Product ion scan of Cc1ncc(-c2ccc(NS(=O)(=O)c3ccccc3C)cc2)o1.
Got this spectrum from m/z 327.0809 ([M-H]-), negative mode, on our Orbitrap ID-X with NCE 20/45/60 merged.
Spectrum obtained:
63.962,12% O2S-;
91.055,11% C7H7-;
107.050,2%;
137.006,5% C7H5OS-;
154.010,2% C7H6O2S-;
155.017,68% C7H7O2S-;
172.064,5% C10H8N2O-;
220.101,5%;
284.064,18% C15H12N2O2S-;
327.081,100% C17H15N2O3S-
